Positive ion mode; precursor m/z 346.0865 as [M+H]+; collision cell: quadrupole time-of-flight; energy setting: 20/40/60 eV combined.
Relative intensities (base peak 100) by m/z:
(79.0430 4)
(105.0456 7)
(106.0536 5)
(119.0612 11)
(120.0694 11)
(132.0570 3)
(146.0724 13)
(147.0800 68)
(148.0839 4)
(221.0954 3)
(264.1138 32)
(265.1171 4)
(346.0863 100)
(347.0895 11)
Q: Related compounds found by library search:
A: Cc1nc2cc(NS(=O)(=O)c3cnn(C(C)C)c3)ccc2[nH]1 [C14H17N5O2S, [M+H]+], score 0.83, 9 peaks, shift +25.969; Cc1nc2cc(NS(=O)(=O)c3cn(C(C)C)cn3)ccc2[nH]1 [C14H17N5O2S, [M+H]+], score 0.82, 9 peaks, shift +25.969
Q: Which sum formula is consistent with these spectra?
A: C16H15N3O4S
Q: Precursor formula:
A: C16H16N3O4S+
Q: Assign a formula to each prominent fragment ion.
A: 146.0724 C8H8N3+, 132.0570 C7H6N3+, 119.0612 C7H7N2+
Q: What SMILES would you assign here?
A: Cc1cc(S(=O)(=O)Nc2ccc3c(C)n[nH]c3c2)ccc1C(=O)O
Q: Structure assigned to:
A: 2-methyl-4-[(3-methyl-1H-indazol-6-yl)sulfamoyl]benzoic acid
